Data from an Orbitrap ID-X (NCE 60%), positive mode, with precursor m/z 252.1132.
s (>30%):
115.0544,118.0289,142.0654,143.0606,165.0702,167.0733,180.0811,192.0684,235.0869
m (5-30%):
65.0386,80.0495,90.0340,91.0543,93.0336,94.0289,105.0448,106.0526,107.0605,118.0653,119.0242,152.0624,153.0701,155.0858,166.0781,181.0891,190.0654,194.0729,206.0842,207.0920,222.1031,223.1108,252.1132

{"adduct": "[M+H]+", "neutral_mass": "251.1059", "precursor_ion": "C15H14N3O+", "neutral_losses": "H3N (ammonia) to 235.0869", "formula": "C15H13N3O", "rdbe": "11", "smiles": "Cc1ccc(-c2cc(-c3ccco3)nc(N)n2)cc1"}
